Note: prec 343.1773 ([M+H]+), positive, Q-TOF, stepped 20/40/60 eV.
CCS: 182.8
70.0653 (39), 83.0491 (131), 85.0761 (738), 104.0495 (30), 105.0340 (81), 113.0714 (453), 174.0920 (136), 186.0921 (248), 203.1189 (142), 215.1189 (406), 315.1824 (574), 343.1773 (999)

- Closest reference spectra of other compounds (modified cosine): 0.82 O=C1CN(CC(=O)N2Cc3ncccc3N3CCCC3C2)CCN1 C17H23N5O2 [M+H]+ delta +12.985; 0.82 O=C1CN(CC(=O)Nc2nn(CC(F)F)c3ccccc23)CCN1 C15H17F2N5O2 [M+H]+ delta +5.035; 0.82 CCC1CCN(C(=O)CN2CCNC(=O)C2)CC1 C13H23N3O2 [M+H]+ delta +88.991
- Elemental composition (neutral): C18H22N4O3
- Rings/DBs: 10
- In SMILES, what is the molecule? Cc1oc(-c2ccccc2)nc1CCNC(=O)CN1CCNC(=O)C1
